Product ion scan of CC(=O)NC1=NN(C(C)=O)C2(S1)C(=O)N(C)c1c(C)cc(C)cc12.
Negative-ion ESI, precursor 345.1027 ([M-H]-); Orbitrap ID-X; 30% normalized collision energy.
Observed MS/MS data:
83.025 58 C3H3N2O-
98.036 7 C3H4N3O-
140.047 100 C5H6N3O2-
345.102 5 C16H17N4O3S-
